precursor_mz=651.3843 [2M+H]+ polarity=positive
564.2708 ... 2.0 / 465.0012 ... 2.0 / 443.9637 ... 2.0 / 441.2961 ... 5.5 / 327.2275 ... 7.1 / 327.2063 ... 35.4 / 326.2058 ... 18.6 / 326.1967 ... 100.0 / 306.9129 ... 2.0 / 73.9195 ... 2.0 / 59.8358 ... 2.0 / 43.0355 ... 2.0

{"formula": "C17H27NO5", "instrument": "Bruker timsTOF Pro 2", "collision_energy": "20 eV", "ccs": "264.0"}
